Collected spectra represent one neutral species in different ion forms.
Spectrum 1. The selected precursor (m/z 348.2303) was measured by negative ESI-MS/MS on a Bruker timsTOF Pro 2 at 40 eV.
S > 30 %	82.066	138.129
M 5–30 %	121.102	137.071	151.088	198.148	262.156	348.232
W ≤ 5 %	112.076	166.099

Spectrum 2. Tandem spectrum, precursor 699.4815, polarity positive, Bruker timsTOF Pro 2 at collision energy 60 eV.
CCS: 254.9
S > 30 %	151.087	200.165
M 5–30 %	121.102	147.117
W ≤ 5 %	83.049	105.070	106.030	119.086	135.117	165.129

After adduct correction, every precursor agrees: 349.2376 from 348.2303 as [M-H]-; 349.2371 from 699.4815 as [2M+H]+.
1. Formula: C19H31N3O3
2. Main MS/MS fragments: from the [M-H]- precursor, 262.156 C14H20N3O2-; 151.088 C8H11N2O-; 138.129 C9H16N-; 137.071 C7H9N2O-; 82.066 C5H8N-
3. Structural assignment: CN(C)C(=O)c1ccc(CNC(C2CCOCC2)C2(CO)CCC2)[nH]1
